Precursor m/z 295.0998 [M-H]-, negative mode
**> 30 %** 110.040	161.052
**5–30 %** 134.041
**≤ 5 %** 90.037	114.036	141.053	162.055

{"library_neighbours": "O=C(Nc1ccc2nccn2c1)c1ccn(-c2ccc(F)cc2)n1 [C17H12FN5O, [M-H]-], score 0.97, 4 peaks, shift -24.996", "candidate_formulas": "C16H13FN4O (-0.9 ppm), C10H21ClN4O2S (-1.0 ppm), C11H13F5N4 (+3.5 ppm); 36 CHNOPSFCl formulas within 10 ppm", "formula": "C16H13FN4O", "precursor_ion": "C16H12FN4O-", "smiles": "Cc1cncc(NC(=O)c2ccn(-c3ccc(F)cc3)n2)c1", "instrument": "Bruker timsTOF Pro 2", "collision_energy": "40 eV", "ccs": "176.3"}
